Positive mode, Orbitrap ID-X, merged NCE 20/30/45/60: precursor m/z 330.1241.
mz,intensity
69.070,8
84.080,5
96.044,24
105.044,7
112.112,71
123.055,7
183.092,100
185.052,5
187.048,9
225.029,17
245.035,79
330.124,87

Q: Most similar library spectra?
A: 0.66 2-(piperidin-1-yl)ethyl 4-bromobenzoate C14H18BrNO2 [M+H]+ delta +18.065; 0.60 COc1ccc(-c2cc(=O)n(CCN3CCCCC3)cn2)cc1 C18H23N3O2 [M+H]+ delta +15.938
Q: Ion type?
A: [M+H]+
Q: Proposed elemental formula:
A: C15H18F3N3S
Q: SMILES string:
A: Cc1cc(C(F)(F)F)nc(SCCN2CCCCC2)c1C#N
